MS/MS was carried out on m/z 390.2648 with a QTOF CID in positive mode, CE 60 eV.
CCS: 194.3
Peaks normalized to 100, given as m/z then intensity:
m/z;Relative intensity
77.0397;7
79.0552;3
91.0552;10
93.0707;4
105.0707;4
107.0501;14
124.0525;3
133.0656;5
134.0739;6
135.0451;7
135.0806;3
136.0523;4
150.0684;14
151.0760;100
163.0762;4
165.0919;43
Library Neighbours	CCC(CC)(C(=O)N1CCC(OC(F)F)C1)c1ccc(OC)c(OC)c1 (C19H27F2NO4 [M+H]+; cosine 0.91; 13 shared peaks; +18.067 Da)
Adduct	[M+H]+
Formula	C23H35NO4
Fragments	165.0919 C10H13O2+; 151.0760 C9H11O2+; 150.0684 C9H10O2+; 107.0501 C7H7O+; 91.0552 C7H7+
Smiles	CCOC1CC2(CCN(C(=O)C(CC)(CC)c3ccc(OC)c(OC)c3)C2)C1
Name	2-(3,4-dimethoxyphenyl)-1-{2-ethoxy-6-azaspiro[3.4]octan-6-yl}-2-ethylbutan-1-one
